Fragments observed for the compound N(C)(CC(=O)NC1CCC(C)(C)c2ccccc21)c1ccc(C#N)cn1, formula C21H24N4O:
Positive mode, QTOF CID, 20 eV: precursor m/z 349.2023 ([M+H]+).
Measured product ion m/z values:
# Dominant (30-100%)
159.117 / 174.067
# Intermediate (5-30%)
117.070 / 146.072 / 191.093
CCS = 194.3
